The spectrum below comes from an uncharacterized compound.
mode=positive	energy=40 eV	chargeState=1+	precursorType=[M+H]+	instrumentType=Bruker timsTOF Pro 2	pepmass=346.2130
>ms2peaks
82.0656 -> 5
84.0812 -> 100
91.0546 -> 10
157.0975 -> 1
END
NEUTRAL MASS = 345.2052
PRECURSOR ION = C19H28N3O3+
FRAGMENTS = 91.0546 C7H7+, 84.0812 C5H10N+, 82.0656 C5H8N+
DIAGNOSTIC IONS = 91.0546 = benzyl/tropylium
FORMULA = C19H27N3O3
RDBE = 8
GROUPS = amide, tertiary amine, benzene ring, piperazine, pyrrolidine
SMILES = CN1CCCC1C(=O)N1CCN(C(=O)COCc2ccccc2)CC1
